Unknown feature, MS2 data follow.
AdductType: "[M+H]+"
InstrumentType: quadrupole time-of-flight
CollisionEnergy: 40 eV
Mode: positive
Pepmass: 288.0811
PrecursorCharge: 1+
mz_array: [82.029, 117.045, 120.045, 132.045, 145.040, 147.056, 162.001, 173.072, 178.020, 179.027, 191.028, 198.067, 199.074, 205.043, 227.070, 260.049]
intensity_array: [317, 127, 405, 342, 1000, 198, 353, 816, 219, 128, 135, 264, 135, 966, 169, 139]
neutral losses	C2H4 (ethylene) to 260.049
formula	C14H13N3O2S
name	3-ethyl-2-{[(1,2-oxazol-3-yl)methyl]sulfanyl}-3,4-dihydroquinazolin-4-one
smiles	CCn1c(SCc2ccon2)nc2ccccc2c1=O
